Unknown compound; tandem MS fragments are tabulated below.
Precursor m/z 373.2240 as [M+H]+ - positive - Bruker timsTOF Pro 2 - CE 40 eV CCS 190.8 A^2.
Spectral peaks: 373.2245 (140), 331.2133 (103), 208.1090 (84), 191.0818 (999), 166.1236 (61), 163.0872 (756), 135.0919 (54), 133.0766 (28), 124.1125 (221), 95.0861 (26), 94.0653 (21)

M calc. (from [M+H]+): 373.2240 - 1.0073 = 372.2167 Da
The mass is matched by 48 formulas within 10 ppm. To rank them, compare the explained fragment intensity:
C20H28N4O3 +1.6 ppm, 100%
C15H29ClN8O +3.9 ppm, 100%
C14H29N8O2P +4.3 ppm, 100%
C13H25FN10O2 +5.7 ppm, 100%
C10H26F2N10O3 +2.6 ppm, 57%
Parsimony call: C20H28N4O3 (+1.6 ppm, RDBE 9) beats C15H29ClN8O, which covers the fragments equally but needs more heteroatom kinds.
Peak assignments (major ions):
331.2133 C18H27N4O2+, loss of ketene (C2H2O)
208.1090 C10H14N3O2+, loss of C10H15NO
191.0818 C10H11N2O2+, loss of C10H18N2O
166.1236 C10H16NO+, loss of C10H13N3O2
163.0872 C9H11N2O+, loss of C11H18N2O2
135.0919 C8H11N2+, loss of C12H18N2O3
124.1125 C8H14N+, loss of C12H15N3O3
Cleaved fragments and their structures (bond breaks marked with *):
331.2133 *N1CC2CCCC(NC(=O)c3cncc(N4CCOCC4)c3)C2C1
208.1090 *NC(=O)c1cncc(N2CCOCC2)c1
191.0818 *C(=O)c1cncc(N2CCOCC2)c1
166.1236 *C1CCCC2CN(C(C)=O)CC12
Conclusion: N-(2-acetyl-octahydro-1H-isoindol-4-yl)-5-(morpholin-4-yl)pyridine-3-carboxamide, C20H28N4O3, CC(=O)N1CC2CCCC(NC(=O)c3cncc(N4CCOCC4)c3)C2C1.
